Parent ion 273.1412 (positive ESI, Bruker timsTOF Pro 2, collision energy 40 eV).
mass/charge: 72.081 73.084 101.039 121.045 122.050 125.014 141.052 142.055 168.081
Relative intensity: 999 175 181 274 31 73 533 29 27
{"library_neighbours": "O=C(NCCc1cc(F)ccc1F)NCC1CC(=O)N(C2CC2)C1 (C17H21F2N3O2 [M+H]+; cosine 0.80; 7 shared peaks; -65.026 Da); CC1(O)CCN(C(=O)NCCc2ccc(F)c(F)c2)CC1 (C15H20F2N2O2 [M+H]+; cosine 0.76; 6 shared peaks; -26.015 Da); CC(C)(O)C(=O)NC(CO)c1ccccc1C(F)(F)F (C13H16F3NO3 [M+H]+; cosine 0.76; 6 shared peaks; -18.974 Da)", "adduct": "[M+H]+", "candidate_formulas": "C13H18F2N2O2 (+1.1 ppm), C16H17FN2O (+5.3 ppm), C12H23ClF2O2 (-5.7 ppm), C13H21FN2OS (-7.1 ppm); 18 CHNOPSFCl formulas within 10 ppm", "formula": "C13H18F2N2O2", "fragments": "141.052 C8H7F2+; 121.045 C8H6F+; 101.039 C8H5+; 72.081 C4H10N+", "smiles": "C(NC(=O)NCCc1cc(F)ccc1F)C(C)(C)O"}
